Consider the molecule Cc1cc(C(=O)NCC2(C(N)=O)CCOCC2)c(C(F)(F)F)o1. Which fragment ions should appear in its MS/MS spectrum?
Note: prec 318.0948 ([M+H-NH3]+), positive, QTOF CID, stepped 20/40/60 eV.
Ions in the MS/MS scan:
97.0650|601 C6H9O+, 101.0201|294 C5H3F2+, 121.0263|170 C5H4F3+, 149.0211|221 C6H4F3O+, 177.0163|1000 C7H4F3O2+, 260.0897|309 C12H13F3NO2+, 290.0999|390 C13H15F3NO3+, 318.0929|96 C14H15F3NO4+
Ion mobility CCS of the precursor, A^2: 165.2
